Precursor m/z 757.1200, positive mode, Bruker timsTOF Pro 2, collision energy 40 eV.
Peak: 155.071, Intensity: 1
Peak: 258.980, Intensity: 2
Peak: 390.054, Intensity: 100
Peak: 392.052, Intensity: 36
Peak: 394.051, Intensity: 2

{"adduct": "[2M+Na]+", "neutral_mass": "367.0645", "formula": "C17H18ClNO4S", "smiles": "COc1cc(S(=O)(=O)N2c3ccccc3CC2C)c(OC)cc1Cl"}
